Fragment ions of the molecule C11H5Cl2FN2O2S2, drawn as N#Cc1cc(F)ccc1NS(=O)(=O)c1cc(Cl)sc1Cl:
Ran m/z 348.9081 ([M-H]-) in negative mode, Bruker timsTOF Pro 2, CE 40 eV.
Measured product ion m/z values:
Strong (>30%): 114.941; 128.944; 169.021; 192.986; 248.970. Medium (5-30%): 93.974; 134.028; 212.993; 214.001; 216.997; 228.988; 312.932.
CCS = 174.1
